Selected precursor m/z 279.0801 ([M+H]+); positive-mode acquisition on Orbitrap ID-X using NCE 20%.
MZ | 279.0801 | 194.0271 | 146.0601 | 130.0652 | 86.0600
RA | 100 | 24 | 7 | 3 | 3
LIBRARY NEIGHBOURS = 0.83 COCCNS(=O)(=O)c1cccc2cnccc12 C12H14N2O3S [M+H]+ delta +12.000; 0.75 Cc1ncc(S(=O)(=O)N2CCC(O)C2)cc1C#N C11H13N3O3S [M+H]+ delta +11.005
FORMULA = C13H14N2O3S
PRECURSOR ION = C13H15N2O3S+
FRAGMENTS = 194.0271 C9H8NO2S+, 130.0652 C9H8N+
NAME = 5-(morpholine-4-sulfonyl)isoquinoline
SMILES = O=S(=O)(c1cccc2cnccc12)N1CCOCC1
